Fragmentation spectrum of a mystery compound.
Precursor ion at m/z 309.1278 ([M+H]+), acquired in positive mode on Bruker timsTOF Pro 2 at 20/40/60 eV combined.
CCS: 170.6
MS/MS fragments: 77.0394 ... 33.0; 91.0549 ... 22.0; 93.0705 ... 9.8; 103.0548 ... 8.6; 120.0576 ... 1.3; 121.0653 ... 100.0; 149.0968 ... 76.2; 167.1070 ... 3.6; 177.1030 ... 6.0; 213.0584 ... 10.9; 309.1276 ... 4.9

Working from [M+H]+: M = 309.1278 - 1.0073 = 308.1205 Da.
The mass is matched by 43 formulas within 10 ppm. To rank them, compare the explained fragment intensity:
C15H18ClFN4 +0.4 ppm, 100%
C13H14F2N6O +2.6 ppm, 100%
C15H20N2O3S +3.4 ppm, 100%
C12H18F2N2O5 +7.0 ppm, 100%
Fragment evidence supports C15H20N2O3S and C15H18ClFN4 equally; accepted formula C15H20N2O3S at +3.4 ppm with RDBE 7.
Key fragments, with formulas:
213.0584 C10H13O3S+, loss of C5H8N2
149.0968 C10H13O+, loss of C5H8N2O2S
121.0653 C8H9O+, loss of C7H12N2O2S
103.0548 C8H7+, loss of C7H14N2O3S
93.0705 C7H9+, loss of C8H12N2O3S
91.0549 C7H7+, loss of C8H14N2O3S
77.0394 C6H5+, loss of C9H16N2O3S; phenyl
Annotated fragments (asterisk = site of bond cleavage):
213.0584 *S(=O)(=O)c1cc(OCC)c(C)cc1C
149.0968 *c1cc(OCC)c(C)cc1C
121.0653 *Oc1cc(*)c(C)cc1C
103.0548 *c1cc(*)c(C)cc1C
This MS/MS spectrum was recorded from S(=O)(=O)(c1cc(OCC)c(C)cc1C)n1nc(C)cc1C, which has the formula C15H20N2O3S.
